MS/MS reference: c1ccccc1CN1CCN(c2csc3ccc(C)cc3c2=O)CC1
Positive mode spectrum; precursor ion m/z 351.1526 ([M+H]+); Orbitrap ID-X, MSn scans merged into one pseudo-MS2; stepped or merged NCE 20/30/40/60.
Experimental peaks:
strong (>30%): 91.0540 [C7H7+] 351.1517 [C21H23N2OS+] 161.1072 [C10H13N2+]
medium (5-30%): 187.1228 65.0385 [C5H5+] 175.1229 [C11H15N2+] 218.0635 [C12H12NOS+] 176.0290 [C10H8OS+]
